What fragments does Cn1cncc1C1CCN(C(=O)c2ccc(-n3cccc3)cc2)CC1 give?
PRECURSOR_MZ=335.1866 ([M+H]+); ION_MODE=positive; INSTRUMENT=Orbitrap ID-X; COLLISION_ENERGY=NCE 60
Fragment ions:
	83.0604	2 (C4H7N2+)
	115.0542	15
	118.0651	3 (C8H8N+)
	142.0652	58 (C10H8N+)
	146.0601	3 (C9H8NO+)
	160.0758	4 (C10H10NO+)
	170.0601	100 (C11H8NO+)
